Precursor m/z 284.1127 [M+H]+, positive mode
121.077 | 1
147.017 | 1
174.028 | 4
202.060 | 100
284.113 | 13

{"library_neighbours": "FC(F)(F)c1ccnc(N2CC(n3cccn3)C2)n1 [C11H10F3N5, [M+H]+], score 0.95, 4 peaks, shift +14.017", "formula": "C12H12F3N5", "fragments": "202.060 C8H7F3N3+; 174.028 C6H3F3N3+", "rdbe": "8", "groups": "pyrazole, pyrimidine, trifluoromethyl", "smiles": "Cc1cnn(C2CN(c3nccc(C(F)(F)F)n3)C2)c1", "name": "2-[3-(4-methyl-1H-pyrazol-1-yl)azetidin-1-yl]-4-(trifluoromethyl)pyrimidine", "instrument": "Bruker timsTOF Pro 2", "collision_energy": "20 eV"}
